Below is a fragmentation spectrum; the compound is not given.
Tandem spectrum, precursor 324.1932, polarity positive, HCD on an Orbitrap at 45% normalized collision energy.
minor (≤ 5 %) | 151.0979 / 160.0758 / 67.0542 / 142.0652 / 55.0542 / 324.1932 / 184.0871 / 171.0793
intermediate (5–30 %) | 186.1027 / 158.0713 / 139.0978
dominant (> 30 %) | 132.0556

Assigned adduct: [M+H]+. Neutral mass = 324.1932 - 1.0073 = 323.1859 Da.
With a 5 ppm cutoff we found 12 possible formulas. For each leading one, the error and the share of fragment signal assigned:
C17H21N7 +0.2 ppm, 99%
C14H22FN7O -3.3 ppm, 99%
C16H25F4NO -4.0 ppm, 28%
C16H25N3O4 +4.4 ppm, 64%
Tied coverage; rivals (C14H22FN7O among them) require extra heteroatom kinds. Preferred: C17H21N7, +0.2 ppm, RDBE 11.
Proposed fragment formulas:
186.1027 C11H12N3+, loss of C6H10N4
158.0713 C9H8N3+, loss of C8H14N4
139.0978 C6H11N4+, loss of C11H11N3
132.0556 C7H6N3+, loss of C10H16N4
Suggested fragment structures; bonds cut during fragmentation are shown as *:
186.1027 *C1CCN(c2cc(C#N)ccn2)CC1
139.0978 *Nc1cc(N(C)C)ncn1
Answer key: 2-(4-{[6-(dimethylamino)pyrimidin-4-yl]amino}piperidin-1-yl)pyridine-4-carbonitrile (C17H21N7); SMILES CN(C)c1cc(NC2CCN(c3cc(C#N)ccn3)CC2)ncn1
